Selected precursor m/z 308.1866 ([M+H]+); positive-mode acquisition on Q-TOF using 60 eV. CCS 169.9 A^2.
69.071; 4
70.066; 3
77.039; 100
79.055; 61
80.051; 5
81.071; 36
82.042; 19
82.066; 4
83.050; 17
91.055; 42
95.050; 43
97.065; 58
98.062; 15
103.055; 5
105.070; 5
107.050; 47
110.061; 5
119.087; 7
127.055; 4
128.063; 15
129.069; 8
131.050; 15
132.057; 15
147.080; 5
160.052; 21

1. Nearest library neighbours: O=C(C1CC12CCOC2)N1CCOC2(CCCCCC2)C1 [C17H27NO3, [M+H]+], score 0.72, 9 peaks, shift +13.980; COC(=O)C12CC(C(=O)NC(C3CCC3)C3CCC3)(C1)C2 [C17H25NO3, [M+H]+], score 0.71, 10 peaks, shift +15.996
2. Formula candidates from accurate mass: C17H25NO4 (+3.1 ppm), C15H22FN5O (-4.9 ppm), C11H26N5O3P (+6.5 ppm), C17H26ClN3 (-7.2 ppm); 15 CHNOPSFCl formulas within 10 ppm
3. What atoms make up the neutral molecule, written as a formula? C17H25NO4
4. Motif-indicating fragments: 77.039 = phenyl
5. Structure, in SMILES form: CC(C)(O)C(Oc1ccccc1)C(=O)NCC1CCCOC1
6. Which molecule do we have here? 3-hydroxy-3-methyl-N-[(oxan-3-yl)methyl]-2-phenoxybutanamide
